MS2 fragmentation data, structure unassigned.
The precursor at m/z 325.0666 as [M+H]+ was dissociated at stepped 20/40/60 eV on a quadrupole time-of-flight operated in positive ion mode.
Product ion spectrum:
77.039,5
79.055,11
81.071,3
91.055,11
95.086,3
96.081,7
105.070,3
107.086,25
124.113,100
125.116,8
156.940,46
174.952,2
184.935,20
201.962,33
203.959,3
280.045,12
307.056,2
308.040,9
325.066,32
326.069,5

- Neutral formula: C13H17BrN4O
- SMILES: NC1CC12CCC(NC(=O)c1ncc(Br)cn1)CC2
- Can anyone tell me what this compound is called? N-{1-aminospiro[2.5]octan-6-yl}-5-bromopyrimidine-2-carboxamide
